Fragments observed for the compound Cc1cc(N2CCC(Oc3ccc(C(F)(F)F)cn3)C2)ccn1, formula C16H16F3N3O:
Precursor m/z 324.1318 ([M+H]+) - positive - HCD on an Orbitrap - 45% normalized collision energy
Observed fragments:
| m/z | rel. int. |
|---|---|
| 121.0762 | 82 |
| 122.0840 | 38 |
| 144.0810 | 22 |
| 161.1075 | 999 |
| 216.0635 | 71 |
| 324.1321 | 35 |
